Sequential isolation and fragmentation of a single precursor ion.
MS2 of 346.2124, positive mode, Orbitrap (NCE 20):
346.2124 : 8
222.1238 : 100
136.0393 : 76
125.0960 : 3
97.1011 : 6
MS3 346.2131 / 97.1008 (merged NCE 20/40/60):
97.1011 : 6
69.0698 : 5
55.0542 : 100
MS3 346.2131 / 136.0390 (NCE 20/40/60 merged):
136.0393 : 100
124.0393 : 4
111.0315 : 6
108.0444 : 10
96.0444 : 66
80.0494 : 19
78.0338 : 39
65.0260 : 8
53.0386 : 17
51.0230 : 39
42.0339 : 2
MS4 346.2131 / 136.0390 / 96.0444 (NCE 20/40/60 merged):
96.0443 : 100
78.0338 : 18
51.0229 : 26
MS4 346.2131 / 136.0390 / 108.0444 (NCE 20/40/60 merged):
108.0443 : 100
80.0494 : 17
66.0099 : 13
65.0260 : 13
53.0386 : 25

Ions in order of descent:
C19H28N3O3+, minus C12H15N3O3 gives C7H13+
C19H28N3O3+, minus C12H22N2O gives C7H6NO2+, minus C2O gives C5H6NO+
C19H28N3O3+, minus C12H22N2O gives C7H6NO2+, minus CO gives C6H6NO+
Which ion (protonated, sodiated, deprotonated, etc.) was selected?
[M+H]+
Molecular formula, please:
C19H27N3O3
Best-matching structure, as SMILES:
COc1ncccc1C(=O)N1CCN(C(=O)CC2CCCCC2)CC1
